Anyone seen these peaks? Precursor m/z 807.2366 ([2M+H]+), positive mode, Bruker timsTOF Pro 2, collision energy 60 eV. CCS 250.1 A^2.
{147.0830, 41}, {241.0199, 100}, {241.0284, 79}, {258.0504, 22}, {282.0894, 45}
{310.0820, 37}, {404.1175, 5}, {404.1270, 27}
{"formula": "C20H16F3N3O3", "precursor_ion": "C40H33F6N6O6+", "smiles": "O=C(c1cccc(-c2noc(C(F)(F)F)n2)c1)N1CCCC1c1ccc(O)cc1"}
